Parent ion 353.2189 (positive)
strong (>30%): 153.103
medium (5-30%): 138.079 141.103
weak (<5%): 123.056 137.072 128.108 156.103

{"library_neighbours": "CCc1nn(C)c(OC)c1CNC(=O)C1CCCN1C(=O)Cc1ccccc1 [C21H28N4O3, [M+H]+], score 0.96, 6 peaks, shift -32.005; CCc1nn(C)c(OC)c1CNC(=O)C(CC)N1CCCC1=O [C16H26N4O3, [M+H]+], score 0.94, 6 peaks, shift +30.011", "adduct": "[M+H]+", "formula": "C17H28N4O4", "precursor_ion": "C17H29N4O4+", "rdbe": "6", "groups": "amide; lactam; methoxy; pyrazole", "name": "N-[(3-ethyl-5-methoxy-1-methyl-1H-pyrazol-4-yl)methyl]-2-(3-methoxy-2-oxoazepan-1-yl)acetamide", "smiles": "CCc1nn(C)c(OC)c1CNC(=O)CN1CCCCC(OC)C1=O", "instrument": "Bruker timsTOF Pro 2", "collision_energy": "40 eV", "ccs": "177.4"}
